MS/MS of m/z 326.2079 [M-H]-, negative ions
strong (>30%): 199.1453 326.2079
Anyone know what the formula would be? C16H29N3O4
Give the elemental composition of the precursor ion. C16H28N3O4-
Fragment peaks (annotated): 199.1453 C10H19N2O2-
Structure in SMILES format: CC(C)CC(C(=O)O)N1CCN(C(=O)CN2CCOCC2)CC1
Instrument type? Orbitrap ID-X, MSn scans merged into one pseudo-MS2
CE: NCE 20/40/45/60 merged
